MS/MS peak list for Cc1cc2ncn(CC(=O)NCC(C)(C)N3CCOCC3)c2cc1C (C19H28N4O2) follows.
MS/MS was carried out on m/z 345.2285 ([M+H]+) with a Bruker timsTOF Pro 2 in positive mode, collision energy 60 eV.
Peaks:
strong (>30%): 147.092 159.092
medium (5-30%): 132.076 187.087 145.076 144.069 105.071
weak (<5%): 131.061 142.123 84.081 186.104 117.057 120.081 146.084 258.160 157.076
CCS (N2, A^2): 192.2
